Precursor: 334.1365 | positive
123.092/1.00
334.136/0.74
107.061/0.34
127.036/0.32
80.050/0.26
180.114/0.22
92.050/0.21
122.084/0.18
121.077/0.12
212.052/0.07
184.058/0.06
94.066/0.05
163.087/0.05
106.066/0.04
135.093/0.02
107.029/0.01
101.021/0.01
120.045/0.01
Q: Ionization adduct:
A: [M+H]+
Q: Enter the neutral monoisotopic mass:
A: 333.1289
Q: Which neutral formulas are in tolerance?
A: C17H17F2N3O2 (+1.0 ppm), C22H20ClN (+2.4 ppm), C10H24ClN3O7 (-3.2 ppm), C9H24FN5O3S2 (-3.7 ppm), C12H20FN5O3S (+6.4 ppm); 55 CHNOPSFCl formulas within 10 ppm
Q: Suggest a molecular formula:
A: C17H17F2N3O2
Q: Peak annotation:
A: 212.052 C10H8F2NO2+; 184.058 C9H8F2NO+; 180.114 C9H14N3O+; 127.036 C7H5F2+; 80.050 C5H6N+
Q: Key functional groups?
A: amide, benzene ring, pyridine, aryl fluoride
Q: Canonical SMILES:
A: CN(Cc1ccncc1)C(=O)CNC(=O)Cc1ccc(F)c(F)c1
Q: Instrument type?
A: Bruker timsTOF Pro 2
Q: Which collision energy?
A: stepped 20/40/60 eV
Q: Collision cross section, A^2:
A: 165.5
